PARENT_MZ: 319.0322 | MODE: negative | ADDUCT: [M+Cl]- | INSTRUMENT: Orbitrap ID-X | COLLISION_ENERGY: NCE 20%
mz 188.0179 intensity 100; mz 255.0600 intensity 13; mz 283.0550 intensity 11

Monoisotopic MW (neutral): 284.0631. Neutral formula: C12H13FN2O3S. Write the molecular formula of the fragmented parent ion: C12H13ClFN2O3S-. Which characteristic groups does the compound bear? sulfonamide, benzene ring, aryl fluoride. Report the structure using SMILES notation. Cc1c(F)cccc1S(=O)(=O)NCCc1cnoc1.
